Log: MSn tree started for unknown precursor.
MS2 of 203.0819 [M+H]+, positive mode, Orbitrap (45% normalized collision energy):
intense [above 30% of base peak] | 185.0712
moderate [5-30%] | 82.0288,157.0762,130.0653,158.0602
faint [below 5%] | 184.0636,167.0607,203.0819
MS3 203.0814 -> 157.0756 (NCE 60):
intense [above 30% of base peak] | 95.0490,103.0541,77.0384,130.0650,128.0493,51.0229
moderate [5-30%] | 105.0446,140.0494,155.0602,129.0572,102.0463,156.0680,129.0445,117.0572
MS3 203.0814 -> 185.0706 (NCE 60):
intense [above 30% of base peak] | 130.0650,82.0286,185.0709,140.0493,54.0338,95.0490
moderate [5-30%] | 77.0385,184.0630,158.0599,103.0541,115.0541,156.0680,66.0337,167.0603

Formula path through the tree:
C11H11N2O2+ -(CH2O2)-> C10H9N2+
C11H11N2O2+ -(H2O)-> C11H9N2O+
{"formula": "C11H10N2O2", "np_class": "Alkaloids / Anthranilic acid alkaloids", "name": "Vasicinone", "smiles": "O=c1c2ccccc2nc2n1CCC2O"}
